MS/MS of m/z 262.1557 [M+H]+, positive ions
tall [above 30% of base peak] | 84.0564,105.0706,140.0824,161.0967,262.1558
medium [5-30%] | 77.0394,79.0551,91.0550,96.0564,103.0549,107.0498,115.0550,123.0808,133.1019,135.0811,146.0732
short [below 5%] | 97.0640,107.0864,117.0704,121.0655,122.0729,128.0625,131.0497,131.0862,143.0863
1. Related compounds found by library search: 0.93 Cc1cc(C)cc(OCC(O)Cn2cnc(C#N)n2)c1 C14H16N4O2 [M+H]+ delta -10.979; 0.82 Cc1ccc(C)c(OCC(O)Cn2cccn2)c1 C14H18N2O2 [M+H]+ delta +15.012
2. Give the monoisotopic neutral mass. 261.1477
3. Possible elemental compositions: C14H19N3O2 (+2.7 ppm), C12H24NO3P (-3.7 ppm), C13H24ClNO2 (-4.3 ppm), C9H20ClN7 (+5.9 ppm); 8 CHNOPSFCl formulas within 10 ppm
4. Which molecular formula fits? C14H19N3O2
5. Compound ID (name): 1-(3,5-dimethylphenoxy)-3-(4-methyl-1H-1,2,3-triazol-1-yl)propan-2-ol
6. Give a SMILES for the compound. Cc1cc(C)cc(OCC(O)Cn2cc(C)nn2)c1
7. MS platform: Bruker timsTOF Pro 2
8. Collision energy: stepped 20/40/60 eV
9. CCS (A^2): 168.3
